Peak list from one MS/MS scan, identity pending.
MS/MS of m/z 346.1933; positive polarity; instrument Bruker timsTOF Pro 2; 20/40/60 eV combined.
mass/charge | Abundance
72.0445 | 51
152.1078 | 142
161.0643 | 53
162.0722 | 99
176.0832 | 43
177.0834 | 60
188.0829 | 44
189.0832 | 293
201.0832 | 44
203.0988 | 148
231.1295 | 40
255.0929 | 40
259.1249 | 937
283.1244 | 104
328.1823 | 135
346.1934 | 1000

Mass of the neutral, [M+H]+ basis: 346.1933 - 1.0073 = 345.1860 Da
Elemental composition C19H24FN3O2 (+2.2 ppm, RDBE 9), picked from 40 formulas within 10 ppm.
Formulas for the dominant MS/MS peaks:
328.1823 C19H23FN3O+, loss of water (H2O)
283.1244 C17H16FN2O+, loss of C2H9NO
259.1249 C15H16FN2O+, loss of C4H9NO
203.0988 C12H12FN2+, loss of C7H13NO2
189.0832 C11H10FN2+, loss of C8H15NO2
Which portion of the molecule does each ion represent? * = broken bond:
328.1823 *C1(CC(=O)N(C)C)CCCN(c2cc(C)nc3ccc(F)cc23)C1
283.1244 *C(=O)CC1(*)CCCN(c2cc(C)nc3ccc(F)cc23)C1
259.1249 *C1(O)CCCN(c2cc(C)nc3ccc(F)cc23)C1
The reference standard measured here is 2-[1-(6-fluoro-2-methylquinolin-4-yl)-3-hydroxypiperidin-3-yl]-N,N-dimethylacetamide, C19H24FN3O2, Fc1ccc2nc(C)cc(N3CCCC(O)(CC(=O)N(C)C)C3)c2c1.
